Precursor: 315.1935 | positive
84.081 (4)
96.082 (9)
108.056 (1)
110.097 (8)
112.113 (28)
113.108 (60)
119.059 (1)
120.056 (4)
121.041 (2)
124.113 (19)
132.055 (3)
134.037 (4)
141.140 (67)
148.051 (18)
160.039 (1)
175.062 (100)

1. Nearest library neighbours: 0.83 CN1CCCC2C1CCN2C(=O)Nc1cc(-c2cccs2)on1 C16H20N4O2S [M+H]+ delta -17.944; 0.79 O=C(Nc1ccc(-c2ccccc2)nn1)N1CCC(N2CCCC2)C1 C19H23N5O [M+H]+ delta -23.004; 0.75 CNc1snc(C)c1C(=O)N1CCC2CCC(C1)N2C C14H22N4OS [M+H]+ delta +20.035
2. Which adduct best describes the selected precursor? [M+H]+
3. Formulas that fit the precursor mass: C13H23FN6O2 (-1.4 ppm), C16H22N6O (+2.3 ppm), C10H24F2N6O3 (-5.0 ppm), C11H28FN4O3P (-6.6 ppm), C18H31ClS (+8.7 ppm); 24 CHNOPSFCl formulas within 10 ppm
4. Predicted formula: C16H22N6O
5. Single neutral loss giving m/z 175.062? C8H16N2
6. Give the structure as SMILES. CN1CCCC2C1CCN2C(=O)c1c[nH]nc1-c1cnn(C)c1
7. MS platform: Bruker timsTOF Pro 2
8. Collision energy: 40 eV
9. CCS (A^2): 166.9
